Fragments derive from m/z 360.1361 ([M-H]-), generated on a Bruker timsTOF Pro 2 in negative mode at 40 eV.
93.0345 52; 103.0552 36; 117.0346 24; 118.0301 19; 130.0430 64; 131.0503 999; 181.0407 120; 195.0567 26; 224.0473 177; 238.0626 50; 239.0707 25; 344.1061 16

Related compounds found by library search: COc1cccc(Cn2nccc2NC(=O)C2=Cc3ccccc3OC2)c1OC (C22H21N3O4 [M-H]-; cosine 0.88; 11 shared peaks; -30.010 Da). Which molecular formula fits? C21H19N3O3. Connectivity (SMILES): COc1ccc(Cn2nccc2NC(=O)C2=Cc3ccccc3OC2)cc1.
